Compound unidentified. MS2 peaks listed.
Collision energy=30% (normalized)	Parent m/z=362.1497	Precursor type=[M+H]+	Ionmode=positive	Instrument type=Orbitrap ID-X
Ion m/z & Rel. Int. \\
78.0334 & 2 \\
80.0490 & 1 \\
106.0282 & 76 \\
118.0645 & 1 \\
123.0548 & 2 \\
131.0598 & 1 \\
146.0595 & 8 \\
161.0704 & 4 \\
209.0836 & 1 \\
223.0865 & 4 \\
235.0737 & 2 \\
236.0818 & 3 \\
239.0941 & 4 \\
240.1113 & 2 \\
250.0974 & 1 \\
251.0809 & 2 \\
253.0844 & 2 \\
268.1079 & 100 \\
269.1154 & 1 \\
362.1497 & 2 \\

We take [M+H]+, so the intact neutral weighs 362.1497 - 1.0073 = 361.1424 Da.
40 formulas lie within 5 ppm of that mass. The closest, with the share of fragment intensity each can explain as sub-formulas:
C11H17F2N9O3 +0.5 ppm, 100%
C21H19N3O3 -0.6 ppm, 100%
C13H23N5O5S +1.2 ppm, 100%
C15H20N7O2P +2.3 ppm, 100%
Rather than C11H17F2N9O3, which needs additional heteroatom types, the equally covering C21H19N3O3 is selected (-0.6 ppm, RDBE 14).
My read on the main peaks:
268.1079 C15H14N3O2+, loss of C6H6O
239.0941 C15H13NO2+, loss of C6H7N2O
223.0865 C14H11N2O+, loss of C7H9NO2
161.0704 C9H9N2O+, loss of C12H11NO2
146.0595 C9H8NO+, loss of C12H12N2O2
106.0282 C6H4NO+, loss of C15H16N2O2
Fragment-to-structure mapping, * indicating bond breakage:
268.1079 *Cc1cc(C=NNC(=O)c2cccnc2)ccc1OC
239.0941 *N=Cc1ccc(OC)c(COc2ccccc2)c1
223.0865 *NN=Cc1ccc(*)c(COc2ccccc2)c1
161.0704 *Cc1cc(C=NN*)ccc1OC
This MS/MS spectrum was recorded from COc1ccc(C=NNC(=O)c2cccnc2)cc1COc1ccccc1, which has the formula C21H19N3O3.
